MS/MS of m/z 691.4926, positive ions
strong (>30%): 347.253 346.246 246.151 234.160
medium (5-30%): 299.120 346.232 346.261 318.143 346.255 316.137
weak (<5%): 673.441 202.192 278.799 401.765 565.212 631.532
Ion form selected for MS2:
[2M+H]+
If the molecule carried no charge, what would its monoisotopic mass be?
345.2416
From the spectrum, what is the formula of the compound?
C20H31N3O2
State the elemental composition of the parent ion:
C40H63N6O4+
Assigned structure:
CN1CCN(Cc2cccc(C(=O)NC3CCCOC3(C)C)c2)CC1
MS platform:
Bruker timsTOF Pro 2
Which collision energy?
60 eV
CCS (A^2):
260.1
